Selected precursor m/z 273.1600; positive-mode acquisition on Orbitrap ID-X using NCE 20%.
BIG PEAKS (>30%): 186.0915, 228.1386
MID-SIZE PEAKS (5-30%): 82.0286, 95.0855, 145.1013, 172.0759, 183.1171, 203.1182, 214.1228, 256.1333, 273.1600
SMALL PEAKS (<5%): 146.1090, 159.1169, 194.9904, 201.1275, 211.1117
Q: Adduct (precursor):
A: [M+H-H2O]+
Q: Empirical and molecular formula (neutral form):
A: C16H22N2O3
Q: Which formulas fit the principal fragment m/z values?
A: 256.1333 C16H18NO2+; 228.1386 C15H18NO+; 214.1228 C14H16NO+; 186.0915 C12H12NO+; 172.0759 C11H10NO+; 145.1013 C11H13+; 95.0855 C7H11+; 82.0286 C4H4NO+
Q: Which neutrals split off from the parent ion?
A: H3N (ammonia) to 256.1333; CH3NO (formamide (or NH3 + CO)) to 228.1386
Q: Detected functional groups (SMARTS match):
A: amide, alcohol
Q: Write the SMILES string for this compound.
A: CC(=CC=CC=CCc1cnco1)C(O)C(C)(C)C(N)=O
Q: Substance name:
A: Phthoxazolin
